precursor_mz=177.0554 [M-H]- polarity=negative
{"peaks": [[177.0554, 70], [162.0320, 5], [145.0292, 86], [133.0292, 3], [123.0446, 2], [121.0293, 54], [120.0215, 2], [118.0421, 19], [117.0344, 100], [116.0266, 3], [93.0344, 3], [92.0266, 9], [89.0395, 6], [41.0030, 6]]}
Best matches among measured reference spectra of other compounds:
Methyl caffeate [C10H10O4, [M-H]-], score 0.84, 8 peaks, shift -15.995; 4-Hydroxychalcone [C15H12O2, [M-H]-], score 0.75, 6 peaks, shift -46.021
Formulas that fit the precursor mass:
C8H12F2S (-0.6 ppm), C10H10O3 (-1.8 ppm), C5H11ClN4O (+3.0 ppm)
Formula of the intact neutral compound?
C10H10O3
Which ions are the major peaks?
145.0292 C9H5O2-, 118.0421 C8H6O-, 117.0344 C8H5O-, 92.0266 C6H4O-, 41.0030 C2HO-
Losses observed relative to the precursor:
CH4O (methanol) to 145.0292
Can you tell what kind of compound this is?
Phenylpropanoids and polyketides > Cinnamic acids and derivatives > Hydroxycinnamic acids and derivatives
NP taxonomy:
Shikimates and Phenylpropanoids / Phenylpropanoids (C6-C3)
Structure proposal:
COC(=O)C=Cc1ccc(O)cc1
What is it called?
Methyl 4-hydroxycinnamate
What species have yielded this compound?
Plumeria obtusa, Phellodendron chinense and 15 more
Which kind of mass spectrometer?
Orbitrap ID-X, MSn scans merged into one pseudo-MS2
Collision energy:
merged NCE 20/30/40/60
